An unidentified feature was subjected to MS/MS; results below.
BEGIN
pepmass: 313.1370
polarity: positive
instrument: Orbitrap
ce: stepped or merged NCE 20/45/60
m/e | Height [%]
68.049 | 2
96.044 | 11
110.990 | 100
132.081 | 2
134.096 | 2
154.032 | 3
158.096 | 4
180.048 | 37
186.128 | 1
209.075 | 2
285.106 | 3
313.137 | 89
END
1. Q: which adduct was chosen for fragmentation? [M+H]+
2. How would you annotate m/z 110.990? C5H3OS+
3. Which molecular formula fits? C18H20N2OS
4. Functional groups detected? amide, tertiary amine, benzene ring, pyrrolidine, thiophene
5. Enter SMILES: O=C(c1ccsc1)N1CCC(N2CCc3ccccc3C2)C1
